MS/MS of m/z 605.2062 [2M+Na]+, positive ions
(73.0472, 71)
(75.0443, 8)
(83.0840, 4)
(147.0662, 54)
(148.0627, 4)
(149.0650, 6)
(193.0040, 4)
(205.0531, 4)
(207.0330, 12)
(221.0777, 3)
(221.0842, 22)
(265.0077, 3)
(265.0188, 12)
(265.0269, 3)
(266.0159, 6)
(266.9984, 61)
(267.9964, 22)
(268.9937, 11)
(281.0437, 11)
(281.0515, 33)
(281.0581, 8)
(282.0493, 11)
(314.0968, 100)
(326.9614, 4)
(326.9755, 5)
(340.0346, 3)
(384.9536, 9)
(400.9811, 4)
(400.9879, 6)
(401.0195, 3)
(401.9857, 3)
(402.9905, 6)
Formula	C13H16F3NO3
Groups	amide, alcohol, furan, trifluoromethyl
Smiles	O=C(NCC1CCCCC1O)c1ccoc1C(F)(F)F
Instrument	Bruker timsTOF Pro 2
Collision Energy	60 eV
Ccs	231.9
